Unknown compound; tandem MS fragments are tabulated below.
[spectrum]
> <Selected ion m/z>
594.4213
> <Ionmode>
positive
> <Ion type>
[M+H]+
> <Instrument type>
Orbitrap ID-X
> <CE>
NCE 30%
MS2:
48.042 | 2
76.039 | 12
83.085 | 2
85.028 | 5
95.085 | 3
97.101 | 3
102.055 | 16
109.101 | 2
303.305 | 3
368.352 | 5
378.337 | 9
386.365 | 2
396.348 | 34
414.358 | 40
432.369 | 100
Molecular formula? C30H59NO10
Candidate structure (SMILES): CC(O)C(CCCCCCCCCCCCCCCCC(O)C(C)NCC(=O)O)OC1OC(CO)C(O)C(O)C1O
